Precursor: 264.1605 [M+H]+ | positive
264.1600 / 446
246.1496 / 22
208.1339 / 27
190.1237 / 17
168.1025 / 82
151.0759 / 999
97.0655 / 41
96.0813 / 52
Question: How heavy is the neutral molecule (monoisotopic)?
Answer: 263.1521
Question: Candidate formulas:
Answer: C15H21NO3 (+4.1 ppm), C13H23F2NS (+4.9 ppm), C8H18FN7O2 (+10.0 ppm); 10 CHNOPSFCl formulas within 10 ppm
Question: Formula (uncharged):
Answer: C15H21NO3
Question: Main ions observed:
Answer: 168.1025 C9H14NO2+, 151.0759 C9H11O2+, 97.0655 C6H9O+, 96.0813 C6H10N+
Question: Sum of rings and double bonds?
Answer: 6
Question: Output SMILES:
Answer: C=CC1OCCC1NC(=O)c1cc(CC)c(CC)o1
Question: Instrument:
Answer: Bruker timsTOF Pro 2
Question: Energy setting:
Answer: 20 eV
Question: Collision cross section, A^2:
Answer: 163.4
